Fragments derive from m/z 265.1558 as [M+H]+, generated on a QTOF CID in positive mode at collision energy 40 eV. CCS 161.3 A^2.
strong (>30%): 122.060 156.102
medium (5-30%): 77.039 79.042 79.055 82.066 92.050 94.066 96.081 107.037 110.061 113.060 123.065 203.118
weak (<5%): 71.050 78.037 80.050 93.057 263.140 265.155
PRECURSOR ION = C14H21N2O3+
FORMULA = C14H20N2O3
RDBE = 6
SMILES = COc1cccc(CN2CCC(CC(=O)O)CC2)n1
